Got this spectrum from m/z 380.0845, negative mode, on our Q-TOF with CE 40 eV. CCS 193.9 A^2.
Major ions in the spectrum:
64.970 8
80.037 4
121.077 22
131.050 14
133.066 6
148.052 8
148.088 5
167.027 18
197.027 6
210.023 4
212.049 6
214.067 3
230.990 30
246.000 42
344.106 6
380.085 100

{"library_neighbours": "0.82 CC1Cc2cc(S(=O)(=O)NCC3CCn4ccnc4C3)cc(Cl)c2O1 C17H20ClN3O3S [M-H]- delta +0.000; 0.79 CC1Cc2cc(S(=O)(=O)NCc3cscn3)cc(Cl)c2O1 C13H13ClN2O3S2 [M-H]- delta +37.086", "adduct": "[M-H]-", "candidate_formulas": "C17H20ClN3O3S (+1.0 ppm), C9H25Cl2N7OS2 (-5.6 ppm), C14H19F3N3O2PS (+7.9 ppm); 153 CHNOPSFCl formulas within 10 ppm", "formula": "C17H20ClN3O3S", "smiles": "CC1Cc2cc(S(=O)(=O)NCC3CCc4nccn4C3)cc(Cl)c2O1", "name": "7-chloro-N-({5H,6H,7H,8H-imidazo[1,2-a]pyridin-6-yl}methyl)-2-methyl-2,3-dihydro-1-benzofuran-5-sulfonamide"}
